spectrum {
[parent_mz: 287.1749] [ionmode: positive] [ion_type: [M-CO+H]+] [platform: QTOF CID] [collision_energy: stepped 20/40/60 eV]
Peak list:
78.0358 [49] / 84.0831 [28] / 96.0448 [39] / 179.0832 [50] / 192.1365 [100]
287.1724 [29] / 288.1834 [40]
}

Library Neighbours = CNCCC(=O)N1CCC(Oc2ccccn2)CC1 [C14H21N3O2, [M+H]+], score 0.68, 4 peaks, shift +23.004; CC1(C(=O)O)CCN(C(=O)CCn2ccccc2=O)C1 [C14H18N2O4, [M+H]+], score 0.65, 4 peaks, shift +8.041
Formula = C18H22N2O3
Fragments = 192.1365 C12H18NO+; 179.0832 C9H11N2O2+; 78.0358 C5H4N+
Rdbe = 9
Name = 2-(2,5-dimethylphenyl)-5-methyl-4-(5-methyl-1,2-oxazole-3-carbonyl)morpholine
Smiles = Cc1ccc(C)c(C2CN(C(=O)c3cc(C)on3)C(C)CO2)c1
